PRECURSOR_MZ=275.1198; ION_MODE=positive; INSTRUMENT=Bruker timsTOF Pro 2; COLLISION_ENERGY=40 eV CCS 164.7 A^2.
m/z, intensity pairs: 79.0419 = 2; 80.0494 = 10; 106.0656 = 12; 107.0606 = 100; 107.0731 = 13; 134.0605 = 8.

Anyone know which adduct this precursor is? [M+H]+. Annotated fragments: 134.0605 C8H8NO+, 107.0606 C6H7N2+, 80.0494 C5H6N+. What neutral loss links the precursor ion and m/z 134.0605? C7H8FNO. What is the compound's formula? C15H15FN2O2. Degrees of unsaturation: 9. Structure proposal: CC(Oc1ccc(F)cc1)C(=O)NCc1ccncc1.
